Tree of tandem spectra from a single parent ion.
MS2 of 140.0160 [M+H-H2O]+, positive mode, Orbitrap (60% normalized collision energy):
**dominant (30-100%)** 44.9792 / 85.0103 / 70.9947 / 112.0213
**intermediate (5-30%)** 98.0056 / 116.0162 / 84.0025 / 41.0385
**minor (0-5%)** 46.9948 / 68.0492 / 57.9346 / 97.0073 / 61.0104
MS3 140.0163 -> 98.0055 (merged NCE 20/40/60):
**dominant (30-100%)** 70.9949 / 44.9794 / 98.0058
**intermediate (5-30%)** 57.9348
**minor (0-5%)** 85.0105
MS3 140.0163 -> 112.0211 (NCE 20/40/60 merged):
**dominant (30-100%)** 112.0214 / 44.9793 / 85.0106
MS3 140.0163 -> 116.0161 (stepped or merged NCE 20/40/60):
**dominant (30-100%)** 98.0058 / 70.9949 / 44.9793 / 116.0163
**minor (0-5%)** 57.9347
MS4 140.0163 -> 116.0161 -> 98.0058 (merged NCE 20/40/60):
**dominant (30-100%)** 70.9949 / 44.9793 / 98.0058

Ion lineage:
C6H6NOS+ -(C2H2O)-> C4H4NS+
C6H6NOS+ -(CO)-> C5H6NS+
C6H6NOS+ -(C2)-> C4H6NOS+ -(H2O)-> C4H4NS+
MolecularFormula: C6H7NO2S. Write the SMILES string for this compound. C(Cc1cscn1)C(=O)O.
